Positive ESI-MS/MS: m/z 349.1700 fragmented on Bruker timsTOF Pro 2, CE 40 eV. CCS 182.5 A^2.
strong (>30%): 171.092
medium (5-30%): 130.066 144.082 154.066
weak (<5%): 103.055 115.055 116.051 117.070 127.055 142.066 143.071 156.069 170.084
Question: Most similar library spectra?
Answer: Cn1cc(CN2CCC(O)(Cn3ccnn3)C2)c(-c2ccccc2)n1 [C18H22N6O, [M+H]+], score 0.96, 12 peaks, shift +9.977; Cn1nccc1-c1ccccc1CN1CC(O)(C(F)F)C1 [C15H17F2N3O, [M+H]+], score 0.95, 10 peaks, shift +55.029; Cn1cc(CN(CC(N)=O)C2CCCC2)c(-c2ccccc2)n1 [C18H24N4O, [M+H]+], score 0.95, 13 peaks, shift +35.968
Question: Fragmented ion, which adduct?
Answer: [M+H]+
Question: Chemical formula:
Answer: C17H24N4O2S
Question: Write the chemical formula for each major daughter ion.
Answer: 171.092 C11H11N2+; 156.069 C10H8N2+; 154.066 C11H8N+
Question: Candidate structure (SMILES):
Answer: Cn1cc(CN2CCC(NS(C)(=O)=O)CC2)c(-c2ccccc2)n1
Question: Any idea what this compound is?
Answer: N-{1-[(1-methyl-3-phenyl-1H-pyrazol-4-yl)methyl]piperidin-4-yl}methanesulfonamide
